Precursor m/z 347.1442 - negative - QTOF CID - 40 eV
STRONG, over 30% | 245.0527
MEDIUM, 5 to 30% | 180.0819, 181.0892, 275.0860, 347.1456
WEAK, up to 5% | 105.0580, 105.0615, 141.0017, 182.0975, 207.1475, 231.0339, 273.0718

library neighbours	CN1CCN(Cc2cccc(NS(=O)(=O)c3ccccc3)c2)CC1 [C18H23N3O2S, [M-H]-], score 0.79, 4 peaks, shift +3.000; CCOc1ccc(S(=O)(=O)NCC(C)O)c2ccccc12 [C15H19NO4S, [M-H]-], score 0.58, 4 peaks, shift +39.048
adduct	[M-H]-
candidate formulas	C13H27F2O6P (+0.4 ppm), C18H24N2O3S (+2.0 ppm), C19H17FN6 (+4.6 ppm), C14H28Cl2F2N2O (-9.2 ppm), C23H24OS (-9.5 ppm); 67 CHNOPSFCl formulas within 10 ppm
formula	C18H24N2O3S
groups	alcohol; tertiary amine; aniline nitrogen; sulfonamide; benzene ring
smiles	CCC(O)CN(C)Cc1cccc(NS(=O)(=O)c2ccccc2)c1
